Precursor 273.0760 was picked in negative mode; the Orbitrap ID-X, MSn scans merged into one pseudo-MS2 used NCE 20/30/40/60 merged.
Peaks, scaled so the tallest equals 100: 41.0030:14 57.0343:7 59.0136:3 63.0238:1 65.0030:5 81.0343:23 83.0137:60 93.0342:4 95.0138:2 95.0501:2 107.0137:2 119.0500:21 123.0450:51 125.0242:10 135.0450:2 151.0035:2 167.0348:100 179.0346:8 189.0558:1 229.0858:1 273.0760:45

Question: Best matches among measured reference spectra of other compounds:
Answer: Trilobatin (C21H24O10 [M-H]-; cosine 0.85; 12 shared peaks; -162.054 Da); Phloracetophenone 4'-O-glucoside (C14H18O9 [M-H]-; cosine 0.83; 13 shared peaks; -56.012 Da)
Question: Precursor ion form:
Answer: [M-H]-
Question: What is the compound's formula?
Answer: C15H14O5
Question: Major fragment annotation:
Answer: 167.0348 C8H7O4-; 123.0450 C7H7O2-; 119.0500 C8H7O-; 81.0343 C5H5O-; 41.0030 C2HO-
Question: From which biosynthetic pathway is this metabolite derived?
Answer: Shikimates and Phenylpropanoids > Flavonoids > Chalcones
Question: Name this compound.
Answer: phloretin
Question: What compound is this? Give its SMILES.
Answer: O=C(CCc1ccc(O)cc1)c1c(O)cc(O)cc1O
Question: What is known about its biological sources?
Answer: Vicia faba, Malus pumila and others
